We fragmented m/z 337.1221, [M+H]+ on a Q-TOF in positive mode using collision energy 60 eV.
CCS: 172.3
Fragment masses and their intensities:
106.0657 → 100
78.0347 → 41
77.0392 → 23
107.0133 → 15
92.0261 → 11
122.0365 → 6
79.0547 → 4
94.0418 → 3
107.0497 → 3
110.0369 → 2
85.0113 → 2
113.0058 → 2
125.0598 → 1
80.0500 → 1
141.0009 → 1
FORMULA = C16H20N2O4S
PRECURSOR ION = C16H21N2O4S+
SMILES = COc1cccc(OC)c1S(=O)(=O)N(C)C(C)c1ccccn1
NAME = 2,6-dimethoxy-N-methyl-N-[1-(pyridin-2-yl)ethyl]benzene-1-sulfonamide
